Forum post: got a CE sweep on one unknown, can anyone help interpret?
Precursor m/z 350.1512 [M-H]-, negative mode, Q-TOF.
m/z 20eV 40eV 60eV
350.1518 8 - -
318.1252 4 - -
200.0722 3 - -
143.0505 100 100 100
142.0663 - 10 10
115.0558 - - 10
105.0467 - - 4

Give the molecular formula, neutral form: C20H21N3O3. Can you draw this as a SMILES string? c1(C2CC(OC)CN2C(=O)COc2ccc3ccccc3c2)ncc[nH]1. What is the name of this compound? 1-[(4R)-2-(1H-imidazol-2-yl)-4-methoxypyrrolidin-1-yl]-2-(naphthalen-2-yloxy)ethan-1-one.
